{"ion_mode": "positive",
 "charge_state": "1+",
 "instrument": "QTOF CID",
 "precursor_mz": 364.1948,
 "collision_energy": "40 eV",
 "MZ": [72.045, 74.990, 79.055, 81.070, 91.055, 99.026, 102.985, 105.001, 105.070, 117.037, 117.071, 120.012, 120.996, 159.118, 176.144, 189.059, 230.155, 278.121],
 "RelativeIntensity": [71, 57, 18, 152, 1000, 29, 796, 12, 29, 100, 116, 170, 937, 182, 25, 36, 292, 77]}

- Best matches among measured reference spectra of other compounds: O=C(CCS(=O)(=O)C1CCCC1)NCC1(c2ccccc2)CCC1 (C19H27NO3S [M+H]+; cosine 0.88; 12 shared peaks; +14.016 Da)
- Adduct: [M+H]+
- What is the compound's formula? C20H29NO3S
- Annotation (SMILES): O=C(CCS(=O)(=O)C1CCCC1)NC1CCC(c2ccccc2)CC1
